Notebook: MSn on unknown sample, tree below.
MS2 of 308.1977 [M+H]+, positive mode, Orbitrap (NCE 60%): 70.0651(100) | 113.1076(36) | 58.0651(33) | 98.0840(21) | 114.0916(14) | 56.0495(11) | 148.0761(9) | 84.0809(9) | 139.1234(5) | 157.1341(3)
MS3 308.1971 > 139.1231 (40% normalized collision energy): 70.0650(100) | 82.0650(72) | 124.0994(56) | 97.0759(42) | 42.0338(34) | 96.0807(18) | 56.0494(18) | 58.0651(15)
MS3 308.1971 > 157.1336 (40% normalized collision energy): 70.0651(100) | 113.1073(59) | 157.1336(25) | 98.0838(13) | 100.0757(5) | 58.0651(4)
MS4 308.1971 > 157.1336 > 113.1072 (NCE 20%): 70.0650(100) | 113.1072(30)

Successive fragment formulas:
C16H26N3O3+ -(C8H11NO3)-> C8H15N2+
C16H26N3O3+ -(C8H9NO2)-> C8H17N2O+ -(C2H4O)-> C6H13N2+
Formula: C16H25N3O3
Smiles: CC(=O)Nc1ccc(OCC(O)CN2CCN(C)CC2)cc1
